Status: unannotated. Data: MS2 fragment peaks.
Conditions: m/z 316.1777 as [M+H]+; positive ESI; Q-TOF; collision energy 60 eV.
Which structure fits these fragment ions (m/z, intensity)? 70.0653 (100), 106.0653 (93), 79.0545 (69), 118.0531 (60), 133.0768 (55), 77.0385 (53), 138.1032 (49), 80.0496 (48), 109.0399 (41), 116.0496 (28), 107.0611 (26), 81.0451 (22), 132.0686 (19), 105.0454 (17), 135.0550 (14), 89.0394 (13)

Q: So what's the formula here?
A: C16H21N5O2
Q: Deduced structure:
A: O=C(c1c[nH]nc1C1CCOCC1)N1CCC(n2cccn2)C1
Q: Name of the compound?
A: 3-(oxan-4-yl)-4-[3-(1H-pyrazol-1-yl)pyrrolidine-1-carbonyl]-1H-pyrazole
